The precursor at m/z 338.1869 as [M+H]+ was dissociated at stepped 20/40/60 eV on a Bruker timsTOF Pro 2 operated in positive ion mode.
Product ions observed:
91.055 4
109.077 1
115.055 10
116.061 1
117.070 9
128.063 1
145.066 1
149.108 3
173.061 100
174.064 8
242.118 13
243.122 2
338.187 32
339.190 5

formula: C20H23N3O2
smiles: Cc1n[nH]c(C)c1C1CCCN1C(=O)c1oc2c(C)cccc2c1C
